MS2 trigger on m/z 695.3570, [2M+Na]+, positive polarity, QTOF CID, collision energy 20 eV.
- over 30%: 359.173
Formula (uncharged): C21H24N2O2.
